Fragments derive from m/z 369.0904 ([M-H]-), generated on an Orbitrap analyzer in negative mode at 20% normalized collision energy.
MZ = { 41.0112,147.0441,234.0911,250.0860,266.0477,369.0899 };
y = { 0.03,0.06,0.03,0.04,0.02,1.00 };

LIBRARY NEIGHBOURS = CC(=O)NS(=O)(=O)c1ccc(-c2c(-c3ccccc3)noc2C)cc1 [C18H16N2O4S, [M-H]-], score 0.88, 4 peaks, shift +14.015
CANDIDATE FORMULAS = C15H22F3O3PS (-0.7 ppm), C18H20ClFO5 (-1.8 ppm), C19H18N2O4S (-2.8 ppm), C13H17F3N2O7 (-3.0 ppm); 74 CHNOPSFCl formulas within 5 ppm
FORMULA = C19H18N2O4S
CLASS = Benzene and substituted derivatives / Benzenesulfonamides
NAME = Parecoxib
SMILES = CCC(=O)NS(=O)(=O)c1ccc(-c2c(-c3ccccc3)noc2C)cc1
